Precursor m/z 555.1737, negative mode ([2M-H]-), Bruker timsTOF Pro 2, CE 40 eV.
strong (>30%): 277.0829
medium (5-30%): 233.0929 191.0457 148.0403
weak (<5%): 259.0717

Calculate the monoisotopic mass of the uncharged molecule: 278.0903. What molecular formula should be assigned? C13H14N2O5. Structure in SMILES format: c1c(C(=O)NCCCC(=O)O)ccc2c1OCC(=O)N2.
